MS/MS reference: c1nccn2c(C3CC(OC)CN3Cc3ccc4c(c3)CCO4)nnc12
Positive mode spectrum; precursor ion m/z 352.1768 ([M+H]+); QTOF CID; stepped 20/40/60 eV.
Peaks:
m=103.055;h=2 "C8H7+"
m=105.071;h=5 "C8H9+"
m=133.066;h=100 "C9H9O+"
m=232.134;h=6 "C14H18NO2+"
Collision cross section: 179.8
